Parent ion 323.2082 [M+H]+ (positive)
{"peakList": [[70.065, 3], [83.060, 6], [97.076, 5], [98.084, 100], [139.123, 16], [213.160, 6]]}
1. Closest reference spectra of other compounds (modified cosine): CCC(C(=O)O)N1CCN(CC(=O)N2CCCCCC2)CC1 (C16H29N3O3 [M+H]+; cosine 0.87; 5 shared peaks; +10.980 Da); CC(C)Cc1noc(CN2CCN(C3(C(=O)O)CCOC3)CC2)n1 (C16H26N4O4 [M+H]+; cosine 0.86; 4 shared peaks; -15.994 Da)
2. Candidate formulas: C16H26N4O3 (+1.3 ppm), C14H28F2N4S (+2.0 ppm), C13H30N4O3S (-9.1 ppm); 19 CHNOPSFCl formulas within 10 ppm
3. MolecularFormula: C16H26N4O3
4. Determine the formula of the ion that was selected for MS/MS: C16H27N4O3+
5. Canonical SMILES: CCOC(=O)C(CC)N1CCN(Cc2noc(C3CC3)n2)CC1
6. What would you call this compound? ethyl 2-{4-[(5-cyclopropyl-1,2,4-oxadiazol-3-yl)methyl]piperazin-1-yl}butanoate
7. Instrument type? Bruker timsTOF Pro 2
8. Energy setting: 40 eV
9. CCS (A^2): 182.5
